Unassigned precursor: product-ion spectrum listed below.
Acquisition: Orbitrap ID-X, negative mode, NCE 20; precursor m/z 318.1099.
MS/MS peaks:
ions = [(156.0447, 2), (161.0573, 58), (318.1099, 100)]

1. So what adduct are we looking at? [M-H]-
2. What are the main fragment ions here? 161.0573 C6H5N6-
3. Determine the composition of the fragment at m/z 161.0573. C6H5N6-
4. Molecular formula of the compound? C16H13N7O
5. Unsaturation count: 14
6. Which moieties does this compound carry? amide, benzene ring, indole, pyrimidine
7. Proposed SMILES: O=C(Cn1ccc2ccccc21)Nc1cc(-n2cncn2)ncn1
